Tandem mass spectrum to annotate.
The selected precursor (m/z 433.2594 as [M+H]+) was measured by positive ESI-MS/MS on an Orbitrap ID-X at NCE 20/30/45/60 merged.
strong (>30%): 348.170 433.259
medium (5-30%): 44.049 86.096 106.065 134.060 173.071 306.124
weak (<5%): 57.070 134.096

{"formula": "C26H32N4O2", "smiles": "O=C1CC(c2nc3ccccc3n2CC(=O)N(c2ccccc2)C(C)C)CN1CCCC"}
